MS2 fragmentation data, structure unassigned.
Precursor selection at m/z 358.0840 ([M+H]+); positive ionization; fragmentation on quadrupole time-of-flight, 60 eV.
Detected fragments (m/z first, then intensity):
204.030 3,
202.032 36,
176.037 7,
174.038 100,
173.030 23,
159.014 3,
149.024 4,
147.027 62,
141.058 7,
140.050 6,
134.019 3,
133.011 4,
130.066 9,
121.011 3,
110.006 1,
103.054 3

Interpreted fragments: 202.032 C11H8NOS+; 174.038 C10H8NS+; 173.030 C10H7NS+; 159.014 C9H5NS+. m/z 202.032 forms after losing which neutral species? C4H7F3N2O. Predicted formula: C15H14F3N3O2S. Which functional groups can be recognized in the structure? amide, pyridine, thiophene, trifluoromethyl. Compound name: 2-{[2-methyl-6-(thiophen-2-yl)pyridin-3-yl]formamido}-N-(2,2,2-trifluoroethyl)acetamide. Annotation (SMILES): Cc1nc(-c2cccs2)ccc1C(=O)NCC(=O)NCC(F)(F)F.
